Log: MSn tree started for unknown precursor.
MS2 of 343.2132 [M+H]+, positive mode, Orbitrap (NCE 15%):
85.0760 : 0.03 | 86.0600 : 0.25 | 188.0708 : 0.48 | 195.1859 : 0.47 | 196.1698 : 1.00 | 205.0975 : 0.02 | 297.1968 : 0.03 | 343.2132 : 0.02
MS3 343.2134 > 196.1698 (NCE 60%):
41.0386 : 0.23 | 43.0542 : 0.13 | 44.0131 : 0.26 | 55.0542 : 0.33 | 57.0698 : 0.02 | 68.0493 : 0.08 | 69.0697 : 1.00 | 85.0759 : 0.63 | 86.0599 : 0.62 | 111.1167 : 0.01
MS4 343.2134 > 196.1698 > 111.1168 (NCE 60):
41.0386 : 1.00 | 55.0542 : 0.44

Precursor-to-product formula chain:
C19H27N4O2+ -(C7H5N3O)-> C12H22NO+ -(C4H7NO)-> C8H15+
What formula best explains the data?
C19H26N4O2
Annotated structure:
CC1CCCC(NC(=O)CCCn2nnc3ccccc3c2=O)C1C
